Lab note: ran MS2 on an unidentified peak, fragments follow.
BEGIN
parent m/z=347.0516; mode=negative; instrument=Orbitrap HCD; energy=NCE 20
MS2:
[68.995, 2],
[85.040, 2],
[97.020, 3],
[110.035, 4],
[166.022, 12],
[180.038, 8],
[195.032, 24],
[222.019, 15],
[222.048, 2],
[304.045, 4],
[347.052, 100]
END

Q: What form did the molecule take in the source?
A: [M-H]-
Q: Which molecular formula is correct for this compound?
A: C13H12ClF3N4O2
Q: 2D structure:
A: Cc1ccc(NC(=O)Cn2nc(C(F)(F)F)n(C)c2=O)cc1Cl
